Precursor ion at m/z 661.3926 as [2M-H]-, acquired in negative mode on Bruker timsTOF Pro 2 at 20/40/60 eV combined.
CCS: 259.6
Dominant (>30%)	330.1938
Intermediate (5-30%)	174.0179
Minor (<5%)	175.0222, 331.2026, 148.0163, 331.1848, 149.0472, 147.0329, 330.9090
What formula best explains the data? C17H25N5O2
Which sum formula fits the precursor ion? C34H49N10O4-
MS2 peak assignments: 330.1938 C17H24N5O2-, 149.0472 C6H5N4O-
Sum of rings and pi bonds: 8
Annotated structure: CC(C)CC1(CNC(=O)Cn2[nH]cc3c(=O)ncnc2-3)CCCC1
